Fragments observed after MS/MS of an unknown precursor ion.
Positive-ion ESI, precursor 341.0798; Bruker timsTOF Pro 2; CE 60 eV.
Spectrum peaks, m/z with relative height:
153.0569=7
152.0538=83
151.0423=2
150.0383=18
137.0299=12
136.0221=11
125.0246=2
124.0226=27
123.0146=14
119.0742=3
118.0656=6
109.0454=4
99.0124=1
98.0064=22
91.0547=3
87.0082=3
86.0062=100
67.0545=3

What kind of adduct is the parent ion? [M+H]+. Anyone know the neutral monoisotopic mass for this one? 340.0715. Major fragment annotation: 137.0299 C7H7NS+, 109.0454 C7H6F+, 98.0064 C4H4NS+, 86.0062 C3H4NS+. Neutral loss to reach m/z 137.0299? C8H11FNO2S. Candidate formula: C15H17FN2O2S2. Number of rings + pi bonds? 8. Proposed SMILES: Cc1cc(F)cc(S(=O)(=O)NC2(c3nccs3)CCCC2)c1.
